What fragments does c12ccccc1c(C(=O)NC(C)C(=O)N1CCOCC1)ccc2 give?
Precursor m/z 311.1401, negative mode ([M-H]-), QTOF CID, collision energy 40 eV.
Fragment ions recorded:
strong (>30%): 127.056 180.081 196.077
medium (5-30%): 198.092 224.074
weak (<5%): 179.073
Collision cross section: 175.8
